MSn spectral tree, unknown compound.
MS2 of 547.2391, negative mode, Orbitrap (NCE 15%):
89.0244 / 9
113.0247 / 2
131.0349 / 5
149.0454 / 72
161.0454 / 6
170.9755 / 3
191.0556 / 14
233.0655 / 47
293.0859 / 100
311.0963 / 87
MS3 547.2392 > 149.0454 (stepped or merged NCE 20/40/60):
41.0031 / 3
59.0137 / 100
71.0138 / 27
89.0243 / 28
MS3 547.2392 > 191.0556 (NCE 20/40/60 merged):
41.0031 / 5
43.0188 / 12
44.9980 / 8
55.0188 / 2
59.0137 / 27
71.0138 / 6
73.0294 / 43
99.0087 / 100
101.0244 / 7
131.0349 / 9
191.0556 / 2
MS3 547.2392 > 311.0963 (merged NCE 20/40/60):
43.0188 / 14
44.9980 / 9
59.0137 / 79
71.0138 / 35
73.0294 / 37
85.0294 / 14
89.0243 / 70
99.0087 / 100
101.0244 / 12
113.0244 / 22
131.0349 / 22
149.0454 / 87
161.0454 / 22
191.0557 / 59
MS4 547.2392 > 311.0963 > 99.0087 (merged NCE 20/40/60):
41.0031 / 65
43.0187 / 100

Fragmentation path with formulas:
C25H39O13- -(C20H30O8)-> C5H9O5-
C25H39O13- -(C18H28O7)-> C7H11O6-
C25H39O13- -(C14H20O3)-> C11H19O10- -(C7H16O7)-> C4H3O3-
Ion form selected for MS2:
[M+HCOO]-
Provide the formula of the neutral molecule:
C24H38O11
How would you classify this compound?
Fatty acyl glycosides
Natural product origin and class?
Terpenoids > Apocarotenoids
Candidate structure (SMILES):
CC1=CC(=O)CC(C)(C)C1C=CC(C)OC1OC(CO)C(O)C(O)C1OC1OCC(O)(CO)C1O
What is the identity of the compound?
Salvionoside B
